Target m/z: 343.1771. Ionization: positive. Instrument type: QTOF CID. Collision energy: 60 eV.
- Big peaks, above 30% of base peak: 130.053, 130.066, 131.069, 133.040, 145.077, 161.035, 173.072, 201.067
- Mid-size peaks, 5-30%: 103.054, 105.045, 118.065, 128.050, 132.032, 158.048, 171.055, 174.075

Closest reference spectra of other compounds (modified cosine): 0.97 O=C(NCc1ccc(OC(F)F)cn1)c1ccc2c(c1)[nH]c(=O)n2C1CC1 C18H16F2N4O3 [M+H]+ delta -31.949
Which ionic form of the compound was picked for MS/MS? [M+H]+
Which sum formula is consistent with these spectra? C18H22N4O3
Formula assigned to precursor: C18H23N4O3+
In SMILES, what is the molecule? CCN1CCCN(C(=O)c2ccc3c(c2)[nH]c(=O)n3C2CC2)CC1=O
Name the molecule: 1-cyclopropyl-5-(4-ethyl-3-oxo-1,4-diazepane-1-carbonyl)-2,3-dihydro-1H-1,3-benzodiazol-2-one
